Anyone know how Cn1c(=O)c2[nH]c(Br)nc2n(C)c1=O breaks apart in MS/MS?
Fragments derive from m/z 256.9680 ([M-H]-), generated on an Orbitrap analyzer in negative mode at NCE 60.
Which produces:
mz=64.0061 int=6; mz=78.9183 int=100 = Br-
mz=163.0252 int=5 = C6H3N4O2-; mz=171.9507 int=13
mz=199.9455 int=33; mz=212.9408 int=4 = C5H2BrN4O-
mz=241.9434 int=27 = C6H3BrN4O2-; mz=256.9669 int=5 = C7H6BrN4O2-
